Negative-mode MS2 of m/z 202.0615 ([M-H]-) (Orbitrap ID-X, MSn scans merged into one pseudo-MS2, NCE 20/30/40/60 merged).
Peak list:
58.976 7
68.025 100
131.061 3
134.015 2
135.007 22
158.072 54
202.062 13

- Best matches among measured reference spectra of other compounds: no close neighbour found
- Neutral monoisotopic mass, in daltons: 203.0695
- Based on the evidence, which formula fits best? C10H9N3O2
- Precursor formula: C10H8N3O2-
- Formula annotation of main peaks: 158.072 C9H8N3-; 68.025 C2H2N3-
- Name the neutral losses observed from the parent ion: CO2 (carbon dioxide) to 158.072
- Annotated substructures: carboxylic acid, benzene ring
- Resolved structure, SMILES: O=C(O)c1cccc(Cn2cncn2)c1
